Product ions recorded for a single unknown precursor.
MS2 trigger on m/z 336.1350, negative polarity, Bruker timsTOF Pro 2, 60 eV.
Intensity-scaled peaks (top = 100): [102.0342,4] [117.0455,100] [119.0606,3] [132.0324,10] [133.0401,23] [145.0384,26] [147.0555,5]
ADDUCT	[M-H]-
NEUTRAL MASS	337.1426
PRECURSOR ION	C19H18N3O3-
FORMULA	C19H19N3O3
SMILES	CC(Nc1ccc2c(c1)COC2)C(=O)N1CC(=O)Nc2ccccc21
